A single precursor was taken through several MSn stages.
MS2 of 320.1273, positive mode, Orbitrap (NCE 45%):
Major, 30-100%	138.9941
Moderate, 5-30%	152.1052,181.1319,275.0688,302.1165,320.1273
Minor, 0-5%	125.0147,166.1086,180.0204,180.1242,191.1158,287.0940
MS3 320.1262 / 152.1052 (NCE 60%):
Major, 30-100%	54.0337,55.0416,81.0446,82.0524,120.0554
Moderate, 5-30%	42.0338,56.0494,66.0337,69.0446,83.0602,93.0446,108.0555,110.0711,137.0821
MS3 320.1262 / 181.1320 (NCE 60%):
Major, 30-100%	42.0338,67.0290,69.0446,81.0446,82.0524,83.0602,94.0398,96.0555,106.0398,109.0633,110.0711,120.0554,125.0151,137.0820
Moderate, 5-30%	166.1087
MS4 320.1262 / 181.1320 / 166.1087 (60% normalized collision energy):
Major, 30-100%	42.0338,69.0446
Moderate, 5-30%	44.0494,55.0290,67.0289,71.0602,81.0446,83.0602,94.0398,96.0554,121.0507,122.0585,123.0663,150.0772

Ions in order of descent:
C15H19ClN5O+, minus C8H7ClNO gives C7H12N4+
C15H19ClN5O+, minus C7H4ClO gives C8H15N5+, minus CH3 gives C7H12N5+
1. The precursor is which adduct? [M+H]+
2. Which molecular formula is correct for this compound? C15H18ClN5O
3. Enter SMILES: CN(C)c1ncc(NC(=O)c2ccccc2Cl)c(N(C)C)n1
